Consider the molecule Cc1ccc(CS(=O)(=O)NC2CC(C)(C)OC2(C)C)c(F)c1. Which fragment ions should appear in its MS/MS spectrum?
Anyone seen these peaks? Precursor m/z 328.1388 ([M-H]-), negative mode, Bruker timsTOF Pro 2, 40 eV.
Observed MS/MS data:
+++ [> 30 %]: 63.963 [O2S-] 187.068 | ++ [5–30 %]: 106.066 [C7H8N-] 147.036 [C5H9NO2S-] 174.128 202.123 205.078 [C8H15NO3S-] 260.166
CCS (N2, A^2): 177.6
